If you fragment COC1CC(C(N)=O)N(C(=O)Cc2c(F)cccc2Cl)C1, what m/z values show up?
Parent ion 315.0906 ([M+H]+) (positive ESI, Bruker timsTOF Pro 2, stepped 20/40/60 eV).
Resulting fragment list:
strong (>30%): 100.076 270.070
medium (5-30%): 143.006
weak (<5%): 68.050 271.069
